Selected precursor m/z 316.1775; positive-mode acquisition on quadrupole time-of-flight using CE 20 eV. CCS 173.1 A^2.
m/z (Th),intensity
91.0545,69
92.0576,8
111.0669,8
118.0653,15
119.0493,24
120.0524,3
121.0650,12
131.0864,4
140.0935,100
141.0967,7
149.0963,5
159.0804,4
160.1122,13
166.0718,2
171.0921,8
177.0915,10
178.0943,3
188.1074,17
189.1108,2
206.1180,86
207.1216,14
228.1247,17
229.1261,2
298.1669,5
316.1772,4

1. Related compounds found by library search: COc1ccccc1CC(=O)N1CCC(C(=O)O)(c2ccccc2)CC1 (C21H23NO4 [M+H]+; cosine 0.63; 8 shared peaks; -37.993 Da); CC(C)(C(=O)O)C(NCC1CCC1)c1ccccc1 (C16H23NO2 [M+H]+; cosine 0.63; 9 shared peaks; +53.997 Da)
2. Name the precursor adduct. [M+H]+
3. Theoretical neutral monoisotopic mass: 315.1695
4. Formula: C16H21N5O2
5. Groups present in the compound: carboxylic acid; secondary amine; benzene ring
6. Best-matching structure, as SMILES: CC(C)(C(=O)O)C(NCc1nnnn1C1CC1)c1ccccc1
